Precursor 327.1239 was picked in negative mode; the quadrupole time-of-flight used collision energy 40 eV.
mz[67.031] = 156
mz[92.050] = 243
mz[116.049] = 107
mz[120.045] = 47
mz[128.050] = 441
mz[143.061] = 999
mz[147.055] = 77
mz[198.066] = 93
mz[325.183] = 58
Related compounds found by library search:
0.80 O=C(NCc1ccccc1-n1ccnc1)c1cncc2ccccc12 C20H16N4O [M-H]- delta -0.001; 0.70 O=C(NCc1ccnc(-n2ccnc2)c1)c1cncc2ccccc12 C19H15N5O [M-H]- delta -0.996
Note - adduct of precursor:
[M-H]-
What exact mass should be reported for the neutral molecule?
328.1324
MolecularFormula:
C20H16N4O
Which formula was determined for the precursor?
C20H15N4O-
Neutral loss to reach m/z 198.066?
C9H7N
SMILES:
O=C(NCc1ccccc1-n1ccnc1)c1cccc2ncccc12
